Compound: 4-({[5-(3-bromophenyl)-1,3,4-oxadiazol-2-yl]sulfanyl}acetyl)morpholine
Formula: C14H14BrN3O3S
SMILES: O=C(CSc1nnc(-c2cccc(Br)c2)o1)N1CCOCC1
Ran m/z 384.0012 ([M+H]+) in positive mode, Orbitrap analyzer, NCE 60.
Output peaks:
70.0284 [111]
70.0647 [111]
86.0596 [168]
88.0753 [391]
100.0752 [229]
102.0460 [311]
118.0317 [279]
132.0473 [283]
160.0423 [113]
172.9593 [172]
180.9646 [99]
182.9436 [999]
